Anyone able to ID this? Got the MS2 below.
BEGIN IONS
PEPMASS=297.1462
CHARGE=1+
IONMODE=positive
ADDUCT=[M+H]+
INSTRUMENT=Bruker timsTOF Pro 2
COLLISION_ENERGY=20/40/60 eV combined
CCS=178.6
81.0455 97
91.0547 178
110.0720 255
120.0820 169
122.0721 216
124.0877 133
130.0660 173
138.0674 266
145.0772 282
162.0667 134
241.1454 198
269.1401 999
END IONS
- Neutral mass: 296.1386
- Which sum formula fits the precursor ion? C15H17N6O+
- Can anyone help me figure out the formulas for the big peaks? 138.0674 C6H8N3O+; 122.0721 C6H8N3+; 110.0720 C5H8N3+
- Assign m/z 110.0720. C5H8N3+
- Loss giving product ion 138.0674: C9H9N3
- Assigned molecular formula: C15H16N6O
- how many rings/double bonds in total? 11
- Substructure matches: amide; benzene ring; pyrazole
- Can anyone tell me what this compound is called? N-(1,3-dimethyl-1H-pyrazol-5-yl)-1-(3-methylphenyl)-1H-1,2,3-triazole-4-carboxamide
- Give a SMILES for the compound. Cc1cccc(-n2cc(C(=O)Nc3cc(C)nn3C)nn2)c1
